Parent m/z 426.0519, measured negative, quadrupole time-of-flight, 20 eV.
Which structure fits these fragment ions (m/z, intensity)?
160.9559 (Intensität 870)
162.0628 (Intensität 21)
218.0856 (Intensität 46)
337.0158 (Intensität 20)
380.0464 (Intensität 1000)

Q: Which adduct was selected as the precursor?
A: [M+HCOO]-
Q: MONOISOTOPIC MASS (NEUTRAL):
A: 381.0535
Q: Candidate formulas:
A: C18H17Cl2NO4 (+0.6 ppm), C17H11N5O4S (+1.4 ppm), C13H16FNO9S (+1.9 ppm), C16H22Cl2FNS2 (-4.7 ppm), C13H23Cl2F2NOS2 (-7.7 ppm); 162 CHNOPSFCl formulas within 10 ppm
Q: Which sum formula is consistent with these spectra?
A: C18H17Cl2NO4
Q: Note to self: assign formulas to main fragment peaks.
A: 380.0464 C18H16Cl2NO4-, 160.9559 C6H3Cl2O-
Q: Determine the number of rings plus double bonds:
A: 10
Q: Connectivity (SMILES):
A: O=C1CCc2ccc(OCC(O)COc3c(Cl)cccc3Cl)cc2N1
